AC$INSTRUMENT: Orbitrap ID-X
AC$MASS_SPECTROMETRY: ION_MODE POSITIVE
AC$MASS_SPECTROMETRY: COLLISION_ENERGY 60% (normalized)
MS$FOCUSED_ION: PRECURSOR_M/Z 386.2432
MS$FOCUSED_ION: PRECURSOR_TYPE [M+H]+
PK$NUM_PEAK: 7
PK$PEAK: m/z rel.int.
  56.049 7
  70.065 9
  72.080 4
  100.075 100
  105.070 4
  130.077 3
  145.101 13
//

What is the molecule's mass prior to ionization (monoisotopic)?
385.2365
Elemental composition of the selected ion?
C22H32N3O3+
Peak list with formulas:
145.101 C11H13+, 130.077 C10H10+, 105.070 C8H9+, 100.075 C5H10NO+, 72.080 C4H10N+, 70.065 C4H8N+, 56.049 C3H6N+
Formula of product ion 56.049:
C3H6N+
For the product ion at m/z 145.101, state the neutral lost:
C11H19N3O3
Do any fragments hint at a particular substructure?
100.075 = methylene-morpholinium
Top-ranked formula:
C22H31N3O3
Number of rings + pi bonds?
9
Substructures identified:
amide, tertiary amine, benzene ring, piperazine, morpholine
Identify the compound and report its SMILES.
Cc1cc(C)cc(C2(C(=O)N3CCN(C(=O)CN4CCOCC4)CC3)CC2)c1
